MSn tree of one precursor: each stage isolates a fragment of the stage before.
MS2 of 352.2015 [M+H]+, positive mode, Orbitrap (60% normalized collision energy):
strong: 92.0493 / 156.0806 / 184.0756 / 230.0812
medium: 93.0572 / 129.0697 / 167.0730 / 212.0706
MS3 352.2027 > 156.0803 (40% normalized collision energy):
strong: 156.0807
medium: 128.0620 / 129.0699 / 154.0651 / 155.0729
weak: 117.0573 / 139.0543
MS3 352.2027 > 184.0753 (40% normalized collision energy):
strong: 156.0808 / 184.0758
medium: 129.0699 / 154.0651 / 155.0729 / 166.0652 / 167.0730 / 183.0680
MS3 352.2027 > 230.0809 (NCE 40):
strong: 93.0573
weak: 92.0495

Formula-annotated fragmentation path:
C21H26N3O2+ -(C10H16N2O2)-> C11H10N+
C21H26N3O2+ -(C9H16N2O)-> C12H10NO+
Q: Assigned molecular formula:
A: C21H25N3O2
Q: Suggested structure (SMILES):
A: O=C(c1cccc(OCc2cccnc2)c1)N1CCC2CNCC2CC1
